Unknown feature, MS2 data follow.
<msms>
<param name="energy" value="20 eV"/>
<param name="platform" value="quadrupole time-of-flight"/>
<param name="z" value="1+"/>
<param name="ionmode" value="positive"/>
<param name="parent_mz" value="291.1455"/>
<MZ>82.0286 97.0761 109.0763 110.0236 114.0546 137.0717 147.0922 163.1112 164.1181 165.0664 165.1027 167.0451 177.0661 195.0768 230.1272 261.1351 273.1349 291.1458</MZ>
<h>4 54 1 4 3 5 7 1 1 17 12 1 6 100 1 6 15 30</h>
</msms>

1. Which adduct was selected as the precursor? [M+H]+
2. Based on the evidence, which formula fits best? C14H18N4O3
3. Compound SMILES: Cc1cc(C(=O)NC2CCOC2c2cnn(C)c2C)on1
